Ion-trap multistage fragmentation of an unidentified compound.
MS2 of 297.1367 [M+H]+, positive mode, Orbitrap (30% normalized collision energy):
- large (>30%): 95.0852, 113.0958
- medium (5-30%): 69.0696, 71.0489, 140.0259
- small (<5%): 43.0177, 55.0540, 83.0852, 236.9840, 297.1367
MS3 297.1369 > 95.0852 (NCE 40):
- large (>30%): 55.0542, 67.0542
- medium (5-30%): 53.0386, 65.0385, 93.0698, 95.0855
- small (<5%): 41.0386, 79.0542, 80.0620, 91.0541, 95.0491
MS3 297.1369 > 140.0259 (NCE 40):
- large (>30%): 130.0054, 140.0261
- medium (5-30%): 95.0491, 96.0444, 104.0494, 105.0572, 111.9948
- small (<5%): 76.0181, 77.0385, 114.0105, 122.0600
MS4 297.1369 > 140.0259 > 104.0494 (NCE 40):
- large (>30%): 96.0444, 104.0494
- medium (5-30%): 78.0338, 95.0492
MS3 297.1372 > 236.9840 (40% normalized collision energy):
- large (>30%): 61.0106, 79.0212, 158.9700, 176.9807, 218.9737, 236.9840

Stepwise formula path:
C15H22ClN2O2+ -(C8H11ClN2O2)-> C7H11+
C15H22ClN2O2+ -(C8H15NO2)-> C7H7ClN+ -(ClH)-> C7H6N+
C15H22ClN2O2+ -(C2H20O)-> C13H2ClN2O+
1. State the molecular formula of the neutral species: C15H21ClN2O2
2. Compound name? N-[(1S)-1-(5-chloropyridin-2-yl)ethyl]-4-ethyloxane-4-carboxamide
3. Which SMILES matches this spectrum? CCC1(C(=O)NC(C)c2ccc(Cl)cn2)CCOCC1
